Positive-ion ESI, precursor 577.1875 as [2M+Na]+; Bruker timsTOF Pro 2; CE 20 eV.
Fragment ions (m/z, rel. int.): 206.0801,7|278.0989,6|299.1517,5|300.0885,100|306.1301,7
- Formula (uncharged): C11H19NO5S
- Predicted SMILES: CCS(=O)(=O)CC(C)N(C)C(=O)C1CC1C(=O)O
- Known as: 2-{[1-(ethanesulfonyl)propan-2-yl](methyl)carbamoyl}cyclopropane-1-carboxylic acid
